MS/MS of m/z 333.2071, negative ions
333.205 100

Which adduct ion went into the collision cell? [M-H]-
Monoisotopic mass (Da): 334.2144
Formulas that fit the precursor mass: C20H30O4 (-0.1 ppm), C18H32F2OS (+0.5 ppm), C11H24F2N10 (-2.9 ppm), C21H31FS (+4.0 ppm); 11 CHNOPSFCl formulas within 5 ppm
Molecular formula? C20H30O4
MS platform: Orbitrap ID-X
Energy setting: NCE 20%
